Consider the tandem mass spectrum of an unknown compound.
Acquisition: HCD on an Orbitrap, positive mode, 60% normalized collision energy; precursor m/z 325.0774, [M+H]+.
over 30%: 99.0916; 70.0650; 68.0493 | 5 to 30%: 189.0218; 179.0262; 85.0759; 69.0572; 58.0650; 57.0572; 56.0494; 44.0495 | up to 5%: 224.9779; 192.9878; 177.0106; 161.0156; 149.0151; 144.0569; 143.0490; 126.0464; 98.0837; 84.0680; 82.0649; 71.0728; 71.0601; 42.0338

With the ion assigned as [M+H]+, the free molecule has mass 325.0774 - 1.0073 = 324.0701.
formula_candidates=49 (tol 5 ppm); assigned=C15H17ClN2O2S; error=+0.6 ppm; rdbe=8
Given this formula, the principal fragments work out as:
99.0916 C5H11N2+, loss of C10H7ClO2S
85.0759 C4H9N2+, loss of C11H9ClO2S
70.0650 C4H8N+, loss of C11H10ClNO2S
69.0572 C4H7N+, loss of C11H11ClNO2S
68.0493 C4H6N+, loss of C11H12ClNO2S
58.0650 C3H8N+, loss of C12H10ClNO2S
57.0572 C3H7N+, loss of C12H11ClNO2S
56.0494 C3H6N+, loss of C12H12ClNO2S
44.0495 C2H6N+, loss of C13H12ClNO2S
Thus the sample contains ML-9 free base (C15H17ClN2O2S), drawn as O=S(=O)(c1cccc2c(Cl)cccc12)N1CCCNCC1.
What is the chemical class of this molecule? Naphthalene sulfonic acids and derivatives
